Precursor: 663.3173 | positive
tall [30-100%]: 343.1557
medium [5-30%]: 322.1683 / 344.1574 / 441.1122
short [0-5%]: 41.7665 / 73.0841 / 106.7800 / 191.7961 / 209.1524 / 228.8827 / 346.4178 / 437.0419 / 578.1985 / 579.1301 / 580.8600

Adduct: [2M+Na]+
Formula: C19H20N4O
Instrument: Bruker timsTOF Pro 2
Collision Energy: 20/40/60 eV combined
Ccs: 237.0
